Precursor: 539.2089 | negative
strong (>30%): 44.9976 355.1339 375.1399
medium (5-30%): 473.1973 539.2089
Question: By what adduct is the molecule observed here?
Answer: [M+HCOO]-
Question: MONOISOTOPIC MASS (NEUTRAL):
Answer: 494.2116
Question: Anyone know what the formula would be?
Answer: C26H32F2O7
Question: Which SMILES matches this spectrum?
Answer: CC(=O)OCC(=O)C12OC(C)(C)OC1CC1C3CC(F)C4=CC(=O)C=CC4(C)C3(F)C(O)CC12C
Question: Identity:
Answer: fluocinonide
Question: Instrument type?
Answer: Orbitrap ID-X
Question: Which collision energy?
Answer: NCE 20%
